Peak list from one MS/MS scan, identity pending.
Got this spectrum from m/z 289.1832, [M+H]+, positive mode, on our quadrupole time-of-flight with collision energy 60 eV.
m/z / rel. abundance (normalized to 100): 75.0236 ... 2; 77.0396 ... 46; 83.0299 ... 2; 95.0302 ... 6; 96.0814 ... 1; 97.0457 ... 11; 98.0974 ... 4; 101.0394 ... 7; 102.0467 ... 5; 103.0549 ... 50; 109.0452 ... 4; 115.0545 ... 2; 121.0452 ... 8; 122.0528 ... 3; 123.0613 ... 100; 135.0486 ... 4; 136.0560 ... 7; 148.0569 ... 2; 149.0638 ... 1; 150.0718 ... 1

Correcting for [M+H]+, the parent compound comes out at 289.1832 - 1.0073 = 288.1759 Da.
Even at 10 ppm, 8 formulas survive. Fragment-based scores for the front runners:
C13H22F2N4O -0.8 ppm, 71%
C16H21FN4 +3.1 ppm, 100%
C13H25FN4S -8.6 ppm, 68%
Fragment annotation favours C16H21FN4, with a +3.1 ppm error and RDBE of 8.
Fragment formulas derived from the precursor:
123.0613 C8H8F+, loss of C8H14N4
121.0452 C8H6F+, loss of C8H16N4
103.0549 C8H7+, loss of C8H15FN4
97.0457 C6H6F+, loss of C10H16N4
77.0396 C6H5+, loss of C10H17FN4; phenyl
It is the C16H21FN4 compound drawn as C1(Cn2ccnn2)CCCN(Cc2cc(F)ccc2C)C1.
